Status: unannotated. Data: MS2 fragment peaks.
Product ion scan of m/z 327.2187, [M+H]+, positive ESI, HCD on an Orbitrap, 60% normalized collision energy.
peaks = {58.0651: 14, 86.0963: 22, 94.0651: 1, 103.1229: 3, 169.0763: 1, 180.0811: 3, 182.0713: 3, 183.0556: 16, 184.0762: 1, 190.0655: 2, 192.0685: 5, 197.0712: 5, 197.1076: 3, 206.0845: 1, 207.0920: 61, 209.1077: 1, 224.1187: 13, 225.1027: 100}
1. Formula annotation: C19H26N4O
2. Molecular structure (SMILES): CN(C)CCCNC(=O)c1ccccc1-c1n[nH]c2c1CCCC2
